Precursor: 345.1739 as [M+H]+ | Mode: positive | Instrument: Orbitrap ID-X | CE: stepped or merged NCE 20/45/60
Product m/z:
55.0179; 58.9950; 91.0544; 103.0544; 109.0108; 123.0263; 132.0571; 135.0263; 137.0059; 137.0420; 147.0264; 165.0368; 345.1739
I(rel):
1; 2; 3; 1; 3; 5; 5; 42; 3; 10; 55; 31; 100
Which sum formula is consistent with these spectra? C18H24N4OS. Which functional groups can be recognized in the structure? amide; thioether; benzene ring; piperazine; imidazole. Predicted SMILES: CCSc1ccccc1C(=O)N1CCN(c2nccn2CC)CC1.
